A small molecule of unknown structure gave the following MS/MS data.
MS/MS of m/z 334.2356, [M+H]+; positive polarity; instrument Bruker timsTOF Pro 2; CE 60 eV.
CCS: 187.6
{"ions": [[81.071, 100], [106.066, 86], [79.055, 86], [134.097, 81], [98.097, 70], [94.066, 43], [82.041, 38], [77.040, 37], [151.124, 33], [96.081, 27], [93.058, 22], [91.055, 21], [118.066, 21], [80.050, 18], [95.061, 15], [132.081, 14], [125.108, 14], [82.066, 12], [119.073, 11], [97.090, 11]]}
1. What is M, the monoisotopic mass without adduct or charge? 333.2277
2. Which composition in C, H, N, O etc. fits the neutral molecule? C16H27N7O
3. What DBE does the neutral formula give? 7
4. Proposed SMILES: CC(C)(C)n1cc(CNC2CCCCC2n2cc(CO)nn2)nn1
